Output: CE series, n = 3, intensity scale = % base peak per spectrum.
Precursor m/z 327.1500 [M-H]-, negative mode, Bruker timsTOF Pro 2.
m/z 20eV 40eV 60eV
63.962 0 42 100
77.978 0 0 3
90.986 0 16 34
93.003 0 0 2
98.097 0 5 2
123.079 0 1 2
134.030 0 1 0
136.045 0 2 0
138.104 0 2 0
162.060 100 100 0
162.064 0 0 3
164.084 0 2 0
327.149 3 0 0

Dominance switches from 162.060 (C6H12NO2S-) to 63.962 (O2S-) across the collision energy range.
Based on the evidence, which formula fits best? C14H24N4O3S. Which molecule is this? 6-methyl-N-[1-methyl-3-(propan-2-yl)-1H-pyrazol-4-yl]-1,1-dioxo-1lambda6,4-thiazepane-4-carboxamide. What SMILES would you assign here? CC1CN(C(=O)Nc2cn(C)nc2C(C)C)CCS(=O)(=O)C1.
